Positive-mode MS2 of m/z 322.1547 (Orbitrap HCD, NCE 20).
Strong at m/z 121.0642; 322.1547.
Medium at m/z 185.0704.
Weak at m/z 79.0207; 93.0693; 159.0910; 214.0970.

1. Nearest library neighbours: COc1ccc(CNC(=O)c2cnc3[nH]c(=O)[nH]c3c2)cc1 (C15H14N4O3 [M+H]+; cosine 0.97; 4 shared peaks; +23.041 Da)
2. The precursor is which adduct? [M+H]+
3. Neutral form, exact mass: 321.1477
4. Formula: C19H19N3O2
5. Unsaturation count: 12
6. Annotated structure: COc1ccccc1CNC(=O)c1cc(C)nn1-c1ccccc1
